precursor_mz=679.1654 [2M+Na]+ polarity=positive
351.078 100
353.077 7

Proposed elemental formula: C17H16N2O3S. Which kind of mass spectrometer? Bruker timsTOF Pro 2. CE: 20 eV. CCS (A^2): 271.6.
